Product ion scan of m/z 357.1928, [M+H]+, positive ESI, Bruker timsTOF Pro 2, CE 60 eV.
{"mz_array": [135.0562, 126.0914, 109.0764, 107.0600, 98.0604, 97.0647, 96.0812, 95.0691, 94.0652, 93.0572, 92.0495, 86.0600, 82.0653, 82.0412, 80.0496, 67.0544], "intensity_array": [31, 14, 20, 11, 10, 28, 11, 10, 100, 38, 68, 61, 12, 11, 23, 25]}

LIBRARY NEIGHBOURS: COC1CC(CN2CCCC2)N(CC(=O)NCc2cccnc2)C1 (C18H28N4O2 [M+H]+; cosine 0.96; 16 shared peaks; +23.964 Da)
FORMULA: C19H24N4O3
FRAGMENTS: 135.0562 C7H7N2O+, 94.0652 C6H8N+, 93.0572 C6H7N+, 92.0495 C6H6N+, 86.0600 C4H8NO+
NAME: 2-[(2S,4R)-4-methoxy-2-[(pyridin-3-yloxy)methyl]pyrrolidin-1-yl]-N-[(pyridin-3-yl)methyl]acetamide
SMILES: COC1CC(COc2cccnc2)N(CC(=O)NCc2cccnc2)C1
